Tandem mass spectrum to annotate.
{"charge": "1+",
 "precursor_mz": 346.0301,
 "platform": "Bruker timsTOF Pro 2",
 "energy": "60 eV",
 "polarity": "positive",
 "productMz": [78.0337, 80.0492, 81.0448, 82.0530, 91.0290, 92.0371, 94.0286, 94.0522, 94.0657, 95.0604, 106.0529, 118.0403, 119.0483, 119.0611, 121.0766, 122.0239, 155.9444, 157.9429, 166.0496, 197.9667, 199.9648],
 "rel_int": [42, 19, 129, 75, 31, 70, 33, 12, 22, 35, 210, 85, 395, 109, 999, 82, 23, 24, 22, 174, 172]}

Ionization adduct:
[M+H]+
What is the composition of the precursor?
C14H13BrN5O+
Formula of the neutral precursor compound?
C14H12BrN5O
SMILES:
Brc1cncc(-c2noc(C3CCCc4nccn43)n2)c1
